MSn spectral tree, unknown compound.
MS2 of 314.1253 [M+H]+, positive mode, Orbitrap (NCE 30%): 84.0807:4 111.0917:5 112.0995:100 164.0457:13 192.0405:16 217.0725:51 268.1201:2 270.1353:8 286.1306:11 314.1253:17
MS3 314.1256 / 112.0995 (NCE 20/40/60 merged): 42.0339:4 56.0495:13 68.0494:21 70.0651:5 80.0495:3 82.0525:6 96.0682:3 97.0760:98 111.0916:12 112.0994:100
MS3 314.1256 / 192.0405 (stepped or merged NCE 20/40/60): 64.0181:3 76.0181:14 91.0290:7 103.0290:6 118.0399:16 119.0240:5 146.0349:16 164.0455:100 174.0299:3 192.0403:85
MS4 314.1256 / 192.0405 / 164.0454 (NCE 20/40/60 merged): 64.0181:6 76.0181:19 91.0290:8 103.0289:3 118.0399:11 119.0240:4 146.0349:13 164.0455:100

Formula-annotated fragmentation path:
C15H16N5O3+, minus C9H4N3O3 gives C6H12N2+
Formula: C15H15N5O3
Smiles: O=C(c1cc2c(=O)nc[nH]c2cn1)N1CCN(C2CC2)C(=O)C1
Name: 1-cyclopropyl-4-{4-oxo-3H,4H-pyrido[3,4-d]pyrimidine-6-carbonyl}piperazin-2-one
